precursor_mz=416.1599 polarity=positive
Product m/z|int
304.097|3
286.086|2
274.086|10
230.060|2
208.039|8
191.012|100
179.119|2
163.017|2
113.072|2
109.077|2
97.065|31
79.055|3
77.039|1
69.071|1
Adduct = [M+H]+
Formula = C19H21F4N3O3
Groups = amide; benzene ring; trifluoromethyl; aryl fluoride
Smiles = CC(C)c1noc(C(NC(=O)c2cc(C(F)(F)F)ccc2F)C2CCOCC2)n1
Instrument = Bruker timsTOF Pro 2
Collision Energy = 40 eV
Ccs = 195.8
